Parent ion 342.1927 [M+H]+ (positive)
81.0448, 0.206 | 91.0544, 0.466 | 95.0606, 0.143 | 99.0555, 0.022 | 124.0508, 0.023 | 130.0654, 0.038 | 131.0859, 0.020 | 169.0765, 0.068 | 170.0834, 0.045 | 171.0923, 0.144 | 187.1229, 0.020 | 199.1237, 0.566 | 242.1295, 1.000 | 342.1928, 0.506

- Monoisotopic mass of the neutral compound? 341.1852
- Top-ranked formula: C18H23N5O2
- Determine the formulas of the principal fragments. 242.1295 C14H16N3O+; 199.1237 C13H15N2+; 95.0606 C5H7N2+; 91.0544 C7H7+; 81.0448 C4H5N2+
- Indicative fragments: 91.0544 = benzyl/tropylium
- Any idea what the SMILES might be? c1cnc(CNC(=O)N2CCNC(=O)C2)n1CCCc1ccccc1
- Which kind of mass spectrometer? Bruker timsTOF Pro 2
- Collision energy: 20/40/60 eV combined
- CCS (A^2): 179.8
